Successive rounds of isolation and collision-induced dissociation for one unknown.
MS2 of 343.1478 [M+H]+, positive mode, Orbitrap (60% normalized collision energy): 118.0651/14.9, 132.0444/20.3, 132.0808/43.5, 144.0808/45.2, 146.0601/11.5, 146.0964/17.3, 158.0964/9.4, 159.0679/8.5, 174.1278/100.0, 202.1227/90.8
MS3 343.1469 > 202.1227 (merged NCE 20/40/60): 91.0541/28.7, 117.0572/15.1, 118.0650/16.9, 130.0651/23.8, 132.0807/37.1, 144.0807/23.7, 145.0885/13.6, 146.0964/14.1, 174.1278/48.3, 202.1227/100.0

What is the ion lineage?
C19H23N2O2S+ -(C6H7NOS)-> C13H16NO+
Neutral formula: C19H22N2O2S
Annotation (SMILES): CCC(C(=O)NCc1cccs1)N1C(=O)CCCc2ccccc21
Which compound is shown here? 2-(2-OXO-2,3,4,5-TETRAHYDRO-1H-1-BENZAZEPIN-1-YL)-N-[(THIOPHEN-2-YL)METHYL]BUTANAMIDE
